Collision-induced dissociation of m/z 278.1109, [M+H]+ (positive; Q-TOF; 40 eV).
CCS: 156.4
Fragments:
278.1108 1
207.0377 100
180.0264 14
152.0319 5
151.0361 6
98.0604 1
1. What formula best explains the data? C14H13F2N3O
2. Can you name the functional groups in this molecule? amide, benzene ring, pyrrolidine, pyrazole, aryl fluoride
3. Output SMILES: O=C(c1c[nH]nc1-c1c(F)cccc1F)N1CCCC1
